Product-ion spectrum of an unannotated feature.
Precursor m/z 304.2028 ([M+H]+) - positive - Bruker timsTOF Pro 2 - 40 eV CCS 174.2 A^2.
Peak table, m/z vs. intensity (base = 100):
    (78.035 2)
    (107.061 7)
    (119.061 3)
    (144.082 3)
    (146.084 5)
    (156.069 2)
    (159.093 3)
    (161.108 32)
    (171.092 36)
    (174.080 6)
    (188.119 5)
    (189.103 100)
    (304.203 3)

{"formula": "C17H25N3O2", "smiles": "CC1CN(c2ccccn2)CC1C(=O)NCC1(CO)CCC1"}
